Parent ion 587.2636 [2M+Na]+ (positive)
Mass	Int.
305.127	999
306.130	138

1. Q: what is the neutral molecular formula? C17H18N2O2
2. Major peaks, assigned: 305.127 C17H18N2NaO2+
3. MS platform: Bruker timsTOF Pro 2
4. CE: 40 eV
5. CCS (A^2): 253.3
